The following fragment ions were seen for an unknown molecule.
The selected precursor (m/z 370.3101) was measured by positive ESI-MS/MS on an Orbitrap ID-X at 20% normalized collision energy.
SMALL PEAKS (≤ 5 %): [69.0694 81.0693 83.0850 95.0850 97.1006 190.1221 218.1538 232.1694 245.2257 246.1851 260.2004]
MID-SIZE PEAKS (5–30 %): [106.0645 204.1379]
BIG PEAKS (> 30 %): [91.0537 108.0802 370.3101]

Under [M+H]+, neutral M equals 370.3101 - 1.0073 = 369.3028 Da.
Only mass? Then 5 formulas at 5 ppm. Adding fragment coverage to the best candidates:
C15H37F2N7O +0.2 ppm, 2%
C25H39NO -0.9 ppm, 100%
C18H36FN7 +3.3 ppm, 89%
C22H40FNO2 -4.0 ppm, 39%
Result: C25H39NO explains the most MS/MS signal at -0.9 ppm, RDBE 7.
Peak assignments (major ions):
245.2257 C18H29+, loss of C7H11NO
218.1538 C14H20NO+, loss of C11H20
204.1379 C13H18NO+, loss of C12H22
108.0802 C7H10N+, loss of C18H30O
106.0645 C7H8N+, loss of C18H32O
95.0850 C7H11+, loss of C18H29NO
91.0537 C7H7+, loss of C18H33NO; benzyl/tropylium
What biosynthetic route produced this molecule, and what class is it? Fatty acids; Fatty amides
Pretty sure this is N-Benzyl Linoleamide, C25H39NO, SMILES CCCCCC=CCC=CCCCCCCCC(=O)NCc1ccccc1.
